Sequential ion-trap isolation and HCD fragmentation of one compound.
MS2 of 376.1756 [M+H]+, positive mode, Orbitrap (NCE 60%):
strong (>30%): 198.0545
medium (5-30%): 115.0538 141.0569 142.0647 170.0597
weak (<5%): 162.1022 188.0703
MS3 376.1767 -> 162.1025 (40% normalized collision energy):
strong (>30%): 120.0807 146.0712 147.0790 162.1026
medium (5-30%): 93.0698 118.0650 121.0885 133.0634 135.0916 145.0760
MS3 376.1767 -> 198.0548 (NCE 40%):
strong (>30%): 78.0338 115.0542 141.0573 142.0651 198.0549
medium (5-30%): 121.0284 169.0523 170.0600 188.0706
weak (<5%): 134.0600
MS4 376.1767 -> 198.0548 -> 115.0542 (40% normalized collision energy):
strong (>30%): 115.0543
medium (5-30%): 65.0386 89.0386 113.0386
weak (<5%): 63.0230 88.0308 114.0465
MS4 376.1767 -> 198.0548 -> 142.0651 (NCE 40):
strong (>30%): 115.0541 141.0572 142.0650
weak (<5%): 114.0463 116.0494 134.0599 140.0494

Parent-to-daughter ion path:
C21H22N5O2+ -(C12H10N2O2)-> C9H12N3+
C21H22N5O2+ -(C9H14N4)-> C12H8NO2+ -(C2O2)-> C10H8N+
{"formula": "C21H21N5O2", "smiles": "Nc1nccc(C2CCCN(C(=O)c3ccc(Oc4cccnc4)cc3)C2)n1"}
